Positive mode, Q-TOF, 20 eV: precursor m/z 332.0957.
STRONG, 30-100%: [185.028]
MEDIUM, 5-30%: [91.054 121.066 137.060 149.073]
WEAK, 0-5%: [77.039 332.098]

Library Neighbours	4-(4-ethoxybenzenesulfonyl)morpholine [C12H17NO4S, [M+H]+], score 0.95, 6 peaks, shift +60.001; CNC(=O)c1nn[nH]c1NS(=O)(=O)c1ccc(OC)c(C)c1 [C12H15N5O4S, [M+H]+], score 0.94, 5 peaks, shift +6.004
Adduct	[M+H-H2O]+
Neutral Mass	349.0984
Formula	C17H19NO5S
Fragments	185.028 C8H9O3S+, 137.060 C8H9O2+, 121.066 C8H9O+, 91.054 C7H7+
Groups	carboxylic acid, methoxy, sulfonamide, benzene ring
Smiles	COc1ccc(S(=O)(=O)NCCc2ccccc2C(=O)O)cc1C
